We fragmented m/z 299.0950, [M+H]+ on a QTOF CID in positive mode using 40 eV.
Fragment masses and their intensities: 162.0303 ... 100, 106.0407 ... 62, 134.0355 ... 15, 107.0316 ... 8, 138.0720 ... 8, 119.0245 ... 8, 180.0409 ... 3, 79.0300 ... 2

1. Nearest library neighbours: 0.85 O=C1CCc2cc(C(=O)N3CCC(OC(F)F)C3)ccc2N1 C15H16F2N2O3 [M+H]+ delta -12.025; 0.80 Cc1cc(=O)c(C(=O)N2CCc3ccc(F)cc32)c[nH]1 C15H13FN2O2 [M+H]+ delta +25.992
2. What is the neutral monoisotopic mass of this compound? 298.0866
3. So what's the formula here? C15H11FN4O2
4. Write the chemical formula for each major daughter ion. 162.0303 C7H4N3O2+; 138.0720 C8H9FN+; 119.0245 C6H3N2O+; 107.0316 C7H4F+
5. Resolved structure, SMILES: c12nc(O)[nH]c1nccc2C(=O)N1CCc2cccc(F)c21
